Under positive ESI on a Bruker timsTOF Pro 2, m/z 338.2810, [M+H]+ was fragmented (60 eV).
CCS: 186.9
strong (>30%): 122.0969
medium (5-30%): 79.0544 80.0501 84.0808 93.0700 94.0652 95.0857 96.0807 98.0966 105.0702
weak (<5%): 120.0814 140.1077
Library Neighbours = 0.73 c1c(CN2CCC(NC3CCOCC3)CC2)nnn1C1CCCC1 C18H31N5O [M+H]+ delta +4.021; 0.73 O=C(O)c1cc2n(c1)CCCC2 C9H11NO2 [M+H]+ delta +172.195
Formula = C19H35N3O2
Fragments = 122.0969 C8H12N+, 105.0702 C8H9+, 98.0966 C6H12N+, 84.0808 C5H10N+, 80.0501 C5H6N+
Diagnostic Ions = 84.0808 = tetrahydropyridinium (piperidine type)
Smiles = CC1CN(CC2CCCN2C(=O)CCC2CCNCC2)CC(C)O1
